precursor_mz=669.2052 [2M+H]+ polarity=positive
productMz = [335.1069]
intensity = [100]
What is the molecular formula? C16H18N2O4S. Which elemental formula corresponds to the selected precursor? C32H37N4O8S2+. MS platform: Bruker timsTOF Pro 2. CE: 20 eV. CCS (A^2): 242.5.
